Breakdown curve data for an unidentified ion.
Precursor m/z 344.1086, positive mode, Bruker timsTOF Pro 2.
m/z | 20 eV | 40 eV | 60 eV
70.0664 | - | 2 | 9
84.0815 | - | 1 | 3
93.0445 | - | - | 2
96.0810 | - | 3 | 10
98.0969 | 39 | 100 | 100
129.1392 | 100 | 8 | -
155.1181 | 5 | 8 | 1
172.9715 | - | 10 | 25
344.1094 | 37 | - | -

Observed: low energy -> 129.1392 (C7H17N2+) base peak; high energy -> 98.0969 (C6H12N+) base peak.
Adduct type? [M+H]+. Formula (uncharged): C13H22BrN5O. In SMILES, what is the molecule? CN(CC1CCCN1C)C(=O)NCc1nn(C)cc1Br.
